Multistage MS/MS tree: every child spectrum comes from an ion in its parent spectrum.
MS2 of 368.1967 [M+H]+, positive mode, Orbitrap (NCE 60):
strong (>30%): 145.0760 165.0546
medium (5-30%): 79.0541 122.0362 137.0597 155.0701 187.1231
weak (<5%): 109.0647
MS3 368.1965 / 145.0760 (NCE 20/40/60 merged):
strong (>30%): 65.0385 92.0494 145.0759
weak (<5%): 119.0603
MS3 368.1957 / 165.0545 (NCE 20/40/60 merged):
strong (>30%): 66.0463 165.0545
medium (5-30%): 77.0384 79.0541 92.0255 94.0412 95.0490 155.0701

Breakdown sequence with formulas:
C21H26N3O3+, minus C12H17NO3 gives C9H9N2+
C21H26N3O3+, minus C12H17N3 gives C9H9O3+
- From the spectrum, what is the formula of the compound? C21H25N3O3
- Report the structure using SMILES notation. CCCn1c(C(C)NC(=O)c2ccc(OC)c(OC)c2)nc2ccccc21
